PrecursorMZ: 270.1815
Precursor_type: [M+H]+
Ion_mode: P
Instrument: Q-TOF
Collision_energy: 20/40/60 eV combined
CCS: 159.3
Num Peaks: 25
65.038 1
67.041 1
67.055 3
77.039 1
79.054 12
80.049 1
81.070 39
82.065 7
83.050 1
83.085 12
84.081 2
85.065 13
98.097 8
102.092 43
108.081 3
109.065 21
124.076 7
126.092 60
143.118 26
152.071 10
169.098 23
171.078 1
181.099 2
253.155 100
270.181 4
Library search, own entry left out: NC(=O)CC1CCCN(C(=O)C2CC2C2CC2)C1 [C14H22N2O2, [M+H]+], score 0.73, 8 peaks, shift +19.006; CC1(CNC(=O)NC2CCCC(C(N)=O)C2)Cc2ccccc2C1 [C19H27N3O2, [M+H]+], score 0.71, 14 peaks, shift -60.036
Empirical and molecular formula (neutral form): C13H23N3O3
Mass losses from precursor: H3N (ammonia) to 253.155
Identify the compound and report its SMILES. NC(=O)C1CCCCC1NC(=O)NCC1CCCO1
